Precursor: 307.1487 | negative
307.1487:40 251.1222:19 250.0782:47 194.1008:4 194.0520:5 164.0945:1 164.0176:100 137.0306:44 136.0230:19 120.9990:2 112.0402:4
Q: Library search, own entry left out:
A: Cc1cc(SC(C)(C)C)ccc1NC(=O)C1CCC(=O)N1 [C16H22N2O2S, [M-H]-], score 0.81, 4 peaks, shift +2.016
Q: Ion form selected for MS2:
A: [M-H]-
Q: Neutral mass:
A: 308.1558
Q: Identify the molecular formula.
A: C16H24N2O2S
Q: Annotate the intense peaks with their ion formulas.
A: 250.0782 C12H14N2O2S-, 164.0176 C8H6NOS-, 137.0306 C7H7NS-
Q: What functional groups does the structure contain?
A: amide, thioether, benzene ring
Q: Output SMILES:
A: CCC(=O)NCC(=O)Nc1ccc(SC(C)CC)cc1C
Q: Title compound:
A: N-({[4-(butan-2-ylsulfanyl)-2-methylphenyl]carbamoyl}methyl)propanamide
Q: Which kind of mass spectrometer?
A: Bruker timsTOF Pro 2
Q: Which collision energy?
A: stepped 20/40/60 eV
Q: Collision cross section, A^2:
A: 185.0
